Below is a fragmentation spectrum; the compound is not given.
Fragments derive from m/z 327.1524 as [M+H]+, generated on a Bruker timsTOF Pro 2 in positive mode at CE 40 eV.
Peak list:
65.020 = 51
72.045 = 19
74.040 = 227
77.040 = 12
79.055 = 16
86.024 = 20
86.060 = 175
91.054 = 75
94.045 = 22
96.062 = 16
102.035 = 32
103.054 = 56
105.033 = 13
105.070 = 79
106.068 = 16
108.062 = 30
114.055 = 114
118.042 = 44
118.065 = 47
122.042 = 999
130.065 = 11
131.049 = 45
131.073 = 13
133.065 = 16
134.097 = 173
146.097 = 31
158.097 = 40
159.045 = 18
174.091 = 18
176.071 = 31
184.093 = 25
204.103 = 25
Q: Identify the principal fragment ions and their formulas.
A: 122.042 C4H6F2NO+, 86.060 C4H8NO+, 74.040 C3H5FN+
Q: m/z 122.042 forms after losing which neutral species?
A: C12H15NO2
Q: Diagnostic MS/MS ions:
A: 91.054 = benzyl/tropylium
Q: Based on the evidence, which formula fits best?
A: C16H20F2N2O3
Q: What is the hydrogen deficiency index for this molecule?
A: 7
Q: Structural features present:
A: amide, lactam, benzene ring, morpholine
Q: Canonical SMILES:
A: c1ccccc1C1C(C(=O)N(C)CC(F)F)OCC(=O)N1CC
